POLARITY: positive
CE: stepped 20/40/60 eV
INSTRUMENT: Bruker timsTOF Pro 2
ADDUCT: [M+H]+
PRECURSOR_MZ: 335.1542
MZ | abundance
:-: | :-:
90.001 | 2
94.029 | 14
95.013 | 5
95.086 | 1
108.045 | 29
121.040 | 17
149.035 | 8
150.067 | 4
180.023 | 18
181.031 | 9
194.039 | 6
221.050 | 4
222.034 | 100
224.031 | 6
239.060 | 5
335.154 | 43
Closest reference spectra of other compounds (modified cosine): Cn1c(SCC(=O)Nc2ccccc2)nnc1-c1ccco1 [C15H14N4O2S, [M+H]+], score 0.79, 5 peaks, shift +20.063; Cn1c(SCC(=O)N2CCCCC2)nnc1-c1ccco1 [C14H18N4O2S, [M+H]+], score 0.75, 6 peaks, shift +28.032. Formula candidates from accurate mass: C16H22N4O2S (+1.7 ppm), C14H27N2O3PS (-3.2 ppm), C14H24FN2O4P (+3.4 ppm), C12H18N10S (+9.8 ppm), C13H23F5N2S (-9.8 ppm); 55 CHNOPSFCl formulas within 10 ppm. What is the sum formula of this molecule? C16H22N4O2S. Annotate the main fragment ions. 222.034 C9H8N3O2S+; 194.039 C8H8N3OS+; 180.023 C7H6N3OS+. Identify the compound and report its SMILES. Cn1c(SCC(=O)NC2CCCCCC2)nnc1-c1ccco1.
